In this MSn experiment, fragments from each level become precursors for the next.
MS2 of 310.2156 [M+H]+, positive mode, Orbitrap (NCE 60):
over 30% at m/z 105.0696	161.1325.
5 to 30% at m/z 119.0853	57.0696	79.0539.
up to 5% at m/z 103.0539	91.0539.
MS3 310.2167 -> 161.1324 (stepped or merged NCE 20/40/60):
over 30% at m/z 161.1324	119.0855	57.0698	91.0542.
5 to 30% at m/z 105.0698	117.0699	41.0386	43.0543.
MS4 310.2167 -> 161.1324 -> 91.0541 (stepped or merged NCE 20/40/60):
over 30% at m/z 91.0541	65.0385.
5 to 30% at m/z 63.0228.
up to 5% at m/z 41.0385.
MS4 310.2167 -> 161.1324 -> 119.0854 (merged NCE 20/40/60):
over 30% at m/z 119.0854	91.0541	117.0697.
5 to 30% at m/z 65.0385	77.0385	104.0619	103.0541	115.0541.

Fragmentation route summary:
C21H28NO+ -(C9H11NO)-> C12H17+ -(C5H10)-> C7H7+
C21H28NO+ -(C9H11NO)-> C12H17+ -(C3H6)-> C9H11+
So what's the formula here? C21H27NO. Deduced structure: CC(C)Cc1ccc(C(C)C(=O)NC(C)c2ccccc2)cc1.
